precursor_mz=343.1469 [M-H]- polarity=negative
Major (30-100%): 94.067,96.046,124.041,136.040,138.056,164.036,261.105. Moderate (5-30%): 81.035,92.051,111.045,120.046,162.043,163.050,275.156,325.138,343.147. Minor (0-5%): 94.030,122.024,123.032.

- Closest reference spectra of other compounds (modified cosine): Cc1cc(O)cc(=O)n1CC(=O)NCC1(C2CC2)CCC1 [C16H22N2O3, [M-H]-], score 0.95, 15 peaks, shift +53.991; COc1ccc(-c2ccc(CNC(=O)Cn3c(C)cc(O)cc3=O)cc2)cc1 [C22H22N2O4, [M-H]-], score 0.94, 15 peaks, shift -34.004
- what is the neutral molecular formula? C19H21FN2O3
- Give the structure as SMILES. Cc1cc(O)cc(=O)n1CC(=O)NCC1(Cc2ccc(F)cc2)CC1
- Instrument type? Bruker timsTOF Pro 2
- Collision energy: 40 eV
- CCS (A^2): 179.4
